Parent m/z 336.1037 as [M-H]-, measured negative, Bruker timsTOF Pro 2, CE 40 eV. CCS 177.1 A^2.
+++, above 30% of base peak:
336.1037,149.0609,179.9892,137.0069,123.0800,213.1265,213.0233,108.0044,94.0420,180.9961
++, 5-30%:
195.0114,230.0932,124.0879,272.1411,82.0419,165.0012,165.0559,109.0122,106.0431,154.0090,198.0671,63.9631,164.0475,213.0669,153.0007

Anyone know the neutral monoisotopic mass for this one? 337.1096. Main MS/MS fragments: 213.0233 C9H9O4S-; 149.0609 C9H9O2-; 137.0069 C7H5OS-; 123.0800 C8H11O-; 94.0420 C4H4N3-. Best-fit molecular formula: C15H19N3O4S. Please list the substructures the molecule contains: ester; methoxy; aniline nitrogen; sulfonamide; benzene ring; pyrazole. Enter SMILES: CCCn1nccc1NS(=O)(=O)c1cccc(C(=O)OC)c1C. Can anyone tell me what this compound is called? methyl 2-methyl-3-[(1-propyl-1H-pyrazol-5-yl)sulfamoyl]benzoate.
